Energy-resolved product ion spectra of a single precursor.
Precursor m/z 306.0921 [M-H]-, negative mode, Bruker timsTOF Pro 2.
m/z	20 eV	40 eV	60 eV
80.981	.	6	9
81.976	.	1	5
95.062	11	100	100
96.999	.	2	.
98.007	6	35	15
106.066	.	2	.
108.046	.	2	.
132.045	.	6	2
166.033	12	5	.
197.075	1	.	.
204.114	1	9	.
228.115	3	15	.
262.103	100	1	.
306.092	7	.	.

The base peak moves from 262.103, C13H16N3OS-, at the lowest energy to 95.062, C5H7N2-, at the highest.
Assigned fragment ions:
262.103 C13H16N3OS-; 166.033 C8H8NOS-; 98.007 C4H4NS-; 95.062 C5H7N2-
Deduce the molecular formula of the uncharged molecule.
C14H17N3O3S
Suggested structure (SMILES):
Cc1cc(C)n(C(C)CC(=O)Nc2cc(C(=O)O)cs2)n1
